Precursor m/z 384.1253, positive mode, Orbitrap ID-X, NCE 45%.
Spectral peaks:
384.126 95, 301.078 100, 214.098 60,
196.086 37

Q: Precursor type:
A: [M+Na]+
Q: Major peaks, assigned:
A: 301.078 C16H15NO3S+
Q: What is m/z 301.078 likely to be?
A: C16H15NO3S+
Q: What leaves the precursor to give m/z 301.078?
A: C3H8NaO
Q: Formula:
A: C19H23NO4S
Q: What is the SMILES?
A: CCOC(=O)c1c(N2C(=O)C3CC(C)=C(C)CC3C2=O)sc(C)c1C
